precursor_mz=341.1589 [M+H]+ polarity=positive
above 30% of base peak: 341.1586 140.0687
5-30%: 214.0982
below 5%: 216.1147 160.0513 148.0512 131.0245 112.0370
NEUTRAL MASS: 340.1511
CANDIDATE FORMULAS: C16H19F3N4O (+1.6 ppm), C10H24N6O5S (-3.7 ppm), C15H27Cl2FN2O (+9.3 ppm), C16H24F4OS (+9.5 ppm); 50 CHNOPSFCl formulas within 10 ppm
FORMULA: C16H19F3N4O
FRAGMENTS: 214.0982 C12H12N3O+; 160.0513 C8H6N3O+; 140.0687 C5H9F3N+
SMILES: CCN(CC1CCN(C(=O)c2ccc(C#N)cn2)C1)CC(F)(F)F
NAME: 6-(3-{[ethyl(2,2,2-trifluoroethyl)amino]methyl}pyrrolidine-1-carbonyl)pyridine-3-carbonitrile
INSTRUMENT: Bruker timsTOF Pro 2
COLLISION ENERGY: 20 eV
CCS: 174.2
